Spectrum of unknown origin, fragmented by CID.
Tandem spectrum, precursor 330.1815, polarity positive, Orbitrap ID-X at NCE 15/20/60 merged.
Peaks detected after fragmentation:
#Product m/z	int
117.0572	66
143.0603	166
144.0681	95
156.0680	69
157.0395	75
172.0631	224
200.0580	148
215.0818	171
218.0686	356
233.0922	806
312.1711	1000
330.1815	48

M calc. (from [M+H]+): 330.1815 - 1.0073 = 329.1742 Da
18 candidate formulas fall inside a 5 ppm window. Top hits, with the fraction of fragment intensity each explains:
C9H25FN7O3P +0.5 ppm, 64%
C18H23N3O3 +0.9 ppm, 100%
C11H23N9OS -1.2 ppm, 67%
Assigned: C18H23N3O3; ppm error +0.9; rings + double bonds 9.
Fragment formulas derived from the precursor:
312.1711 C18H22N3O2+, loss of water (H2O)
215.0818 C12H11N2O2+, loss of C6H13NO
200.0580 C11H8N2O2+, loss of C7H16NO
172.0631 C10H8N2O+, loss of C8H16NO2
156.0680 C10H8N2+, loss of C8H16NO3
144.0681 C9H8N2+, loss of C9H16NO3
143.0603 C9H7N2+, loss of C9H17NO3
Taken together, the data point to COc1ccc(C)cc1-n1ccc(C(=O)N(C)CC(O)C2CC2)n1 (C18H23N3O3).
